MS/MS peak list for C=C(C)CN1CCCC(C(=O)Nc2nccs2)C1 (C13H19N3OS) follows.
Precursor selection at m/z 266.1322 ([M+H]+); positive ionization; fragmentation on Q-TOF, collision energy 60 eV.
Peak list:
(82.0653, 96)(C5H8N+)  (84.0809, 66)(C5H10N+)  (94.0654, 51)(C6H8N+)  (98.0964, 52)(C6H12N+)  (101.0170, 77)(C3H5N2S+)  (122.0966, 100)(C8H12N+)  (126.9965, 48)(C4H3N2OS+)  (136.1124, 95)(C9H14N+)
